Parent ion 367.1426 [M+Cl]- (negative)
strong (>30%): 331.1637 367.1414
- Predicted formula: C18H24N2O4
- Which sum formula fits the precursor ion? C18H24ClN2O4-
- SMILES: O=C(Cc1cccc(O)c1)N1CCC(C(=O)N2CCOCC2)CC1
- Which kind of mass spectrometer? Orbitrap ID-X
- Energy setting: NCE 15
